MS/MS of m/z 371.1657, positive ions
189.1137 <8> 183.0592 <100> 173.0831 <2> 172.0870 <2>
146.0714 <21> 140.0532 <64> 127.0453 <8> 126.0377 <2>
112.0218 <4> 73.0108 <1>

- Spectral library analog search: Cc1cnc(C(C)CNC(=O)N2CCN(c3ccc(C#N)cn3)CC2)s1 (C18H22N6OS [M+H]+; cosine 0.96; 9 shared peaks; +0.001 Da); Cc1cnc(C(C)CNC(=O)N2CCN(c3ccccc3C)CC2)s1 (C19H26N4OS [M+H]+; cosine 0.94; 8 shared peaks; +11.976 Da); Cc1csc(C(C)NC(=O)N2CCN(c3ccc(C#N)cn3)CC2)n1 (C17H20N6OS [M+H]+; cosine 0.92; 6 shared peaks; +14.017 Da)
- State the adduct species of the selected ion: [M+H]+
- What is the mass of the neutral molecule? 370.1576
- Formula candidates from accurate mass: C18H22N6OS (+2.3 ppm), C12H22ClF3N8 (-6.4 ppm), C19H27FO4S (-8.1 ppm); 82 CHNOPSFCl formulas within 10 ppm
- What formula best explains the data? C18H22N6OS
- What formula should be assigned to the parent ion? C18H23N6OS+
- Annotated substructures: nitrile, urea, pyridine, piperazine, thiazole
- Which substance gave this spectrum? 4-(3-cyanopyridin-2-yl)-N-[2-(5-methyl-1,3-thiazol-2-yl)propyl]piperazine-1-carboxamide
- 2D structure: Cc1cnc(C(C)CNC(=O)N2CCN(c3ncccc3C#N)CC2)s1
- Which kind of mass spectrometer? Bruker timsTOF Pro 2
- Collision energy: 40 eV
- CCS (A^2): 191.3
